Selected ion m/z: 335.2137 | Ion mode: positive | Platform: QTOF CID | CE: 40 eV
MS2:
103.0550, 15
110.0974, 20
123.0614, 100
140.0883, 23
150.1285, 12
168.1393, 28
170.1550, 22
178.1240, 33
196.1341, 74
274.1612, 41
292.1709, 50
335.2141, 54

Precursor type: [M+H]+. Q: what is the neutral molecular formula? C19H27FN2O2. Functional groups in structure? amide, tertiary amine, benzene ring, piperidine, aryl fluoride. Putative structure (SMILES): CN1CCC(C2OCCC2C(=O)NCCc2ccccc2F)CC1. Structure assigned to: (2R,3S)-N-[2-(2-fluorophenyl)ethyl]-2-(1-methylpiperidin-4-yl)oxolane-3-carboxamide.
